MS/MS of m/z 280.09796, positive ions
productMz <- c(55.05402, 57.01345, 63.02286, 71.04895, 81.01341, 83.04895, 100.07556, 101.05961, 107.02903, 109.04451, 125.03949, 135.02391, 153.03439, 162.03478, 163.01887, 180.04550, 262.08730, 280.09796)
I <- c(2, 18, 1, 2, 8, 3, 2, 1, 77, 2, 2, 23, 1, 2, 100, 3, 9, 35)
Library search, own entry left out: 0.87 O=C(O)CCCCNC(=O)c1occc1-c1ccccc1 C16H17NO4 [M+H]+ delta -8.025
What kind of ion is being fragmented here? [M+H]+
Formula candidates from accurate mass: C14H14FNO4 (0.0 ppm), C7H14FN7O2S (-2.5 ppm), C8H18N5O2PS (-4.3 ppm), C9H18ClN5OS (-4.9 ppm); 17 CHNOPSFCl formulas within 5 ppm
What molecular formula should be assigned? C14H14FNO4
Which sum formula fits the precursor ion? C14H15FNO4+
Rings/DBs: 8
Inferred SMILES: O=C(NC1(CO)CCOC1)c1cc(F)cc2ccoc12
MS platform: Orbitrap ID-X, MSn scans merged into one pseudo-MS2
Energy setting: NCE 20/30/40/60 merged
